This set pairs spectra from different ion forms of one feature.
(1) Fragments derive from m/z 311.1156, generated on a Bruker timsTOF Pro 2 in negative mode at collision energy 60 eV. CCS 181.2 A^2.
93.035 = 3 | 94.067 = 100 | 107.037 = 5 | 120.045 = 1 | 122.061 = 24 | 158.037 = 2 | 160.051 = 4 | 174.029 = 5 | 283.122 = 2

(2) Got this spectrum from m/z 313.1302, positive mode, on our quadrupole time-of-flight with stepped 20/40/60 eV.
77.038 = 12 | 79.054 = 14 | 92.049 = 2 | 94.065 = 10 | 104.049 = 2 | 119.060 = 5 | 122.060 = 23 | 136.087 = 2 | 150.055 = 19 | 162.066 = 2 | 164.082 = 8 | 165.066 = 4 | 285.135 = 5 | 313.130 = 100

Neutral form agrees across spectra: 312.1229 from 311.1156 as [M-H]-; 312.1229 from 313.1302 as [M+H]+.
Formula	C16H16N4O3
Fragments	from the [M+H]+ precursor, 285.135 C15H17N4O2+; 164.082 C8H10N3O+; 150.055 C8H8NO2+; 122.060 C7H8NO+; 94.065 C6H8N+
Smiles	n1(C)nc(-c2ccco2)cc1NC(=O)c1cc(CC)[nH]c(=O)c1
